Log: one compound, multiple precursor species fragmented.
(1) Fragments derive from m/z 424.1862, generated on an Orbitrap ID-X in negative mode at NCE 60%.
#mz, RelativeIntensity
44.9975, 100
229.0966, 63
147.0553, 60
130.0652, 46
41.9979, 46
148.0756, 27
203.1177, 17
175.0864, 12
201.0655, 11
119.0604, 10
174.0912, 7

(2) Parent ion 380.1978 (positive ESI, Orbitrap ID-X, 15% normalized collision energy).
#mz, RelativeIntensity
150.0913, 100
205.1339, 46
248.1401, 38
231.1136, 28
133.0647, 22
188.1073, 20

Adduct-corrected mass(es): 379.1880 from 424.1862 as [M+HCOO]-, 379.1905 from 380.1978 as [M+H]+.
FORMULA	C22H25N3O3
FRAGMENTS	from the [M+HCOO]- precursor, 229.0966 C13H13N2O2-; 148.0756 C9H10NO-; 147.0553 C8H7N2O-; 130.0652 C9H8N-; 41.9979 CNO-
SMILES	C1(O)Cc2ccccc2C1NC(=O)NCc1cccc(NC(=O)C2CCC2)c1
